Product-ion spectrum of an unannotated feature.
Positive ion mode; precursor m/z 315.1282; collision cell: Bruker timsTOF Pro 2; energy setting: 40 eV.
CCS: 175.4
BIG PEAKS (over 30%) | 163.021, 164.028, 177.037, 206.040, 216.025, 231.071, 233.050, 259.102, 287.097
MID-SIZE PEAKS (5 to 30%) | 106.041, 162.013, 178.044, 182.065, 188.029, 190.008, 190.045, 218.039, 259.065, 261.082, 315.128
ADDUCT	[M+H]+
FORMULA	C16H18N4OS
SMILES	O=C(c1cnc(-c2ncccn2)s1)N(C1CCC1)C1CCC1
